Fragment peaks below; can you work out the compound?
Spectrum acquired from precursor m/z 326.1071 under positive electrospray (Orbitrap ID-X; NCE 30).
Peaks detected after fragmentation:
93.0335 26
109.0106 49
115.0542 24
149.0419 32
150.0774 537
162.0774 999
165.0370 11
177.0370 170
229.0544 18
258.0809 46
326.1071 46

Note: [M+H]+ assumed; M = 326.1071 - 1.0073 = 325.0998 Da.
Note: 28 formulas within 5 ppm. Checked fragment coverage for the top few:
C16H15N5OS +0.3 ppm, 100%
C13H16FN5O2S -3.2 ppm, 100%
C13H13F2N5O3 +3.6 ppm, 86%
C11H15F4N5S +4.3 ppm, 88%
Coverage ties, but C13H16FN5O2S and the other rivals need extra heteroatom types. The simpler C16H15N5OS is right (+0.3 ppm; RDBE 12).
Going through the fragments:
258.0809 C12H12N5S+, loss of C4H4O
177.0370 C10H9OS+, loss of C6H7N5
162.0774 C7H8N5+, loss of C9H8OS
150.0774 C6H8N5+, loss of C10H8OS
149.0419 C9H9S+, loss of C7H7N5O
109.0106 C6H5S+, loss of C10H11N5O
Record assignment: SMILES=Cn1cnc2c(NCC(c3ccsc3)c3ccco3)ncnc21; formula=C16H15N5OS
